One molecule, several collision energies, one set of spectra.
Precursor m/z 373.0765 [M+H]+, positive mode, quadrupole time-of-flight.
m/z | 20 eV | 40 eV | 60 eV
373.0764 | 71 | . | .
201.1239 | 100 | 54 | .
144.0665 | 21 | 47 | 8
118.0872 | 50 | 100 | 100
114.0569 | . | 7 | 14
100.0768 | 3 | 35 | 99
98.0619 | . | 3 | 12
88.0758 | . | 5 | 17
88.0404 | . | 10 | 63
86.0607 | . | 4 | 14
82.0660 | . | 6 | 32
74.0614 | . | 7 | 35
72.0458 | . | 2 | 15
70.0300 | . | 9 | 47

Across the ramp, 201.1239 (C9H17N2O3+) is the base peak at the low end and 118.0872 (C5H12NO2+) at the high end.
Question: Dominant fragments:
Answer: 201.1239 C9H17N2O3+; 144.0665 C6H10NO3+; 118.0872 C5H12NO2+; 114.0569 C5H8NO2+; 100.0768 C5H10NO+; 98.0619 C5H8NO+; 88.0758 C4H10NO+; 88.0404 C3H6NO2+
Question: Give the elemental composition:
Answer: C15H21BrN2O4
Question: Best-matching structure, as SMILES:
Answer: c1(Br)ccccc1OC(C)CNC(=O)N1CCOC(CO)C1
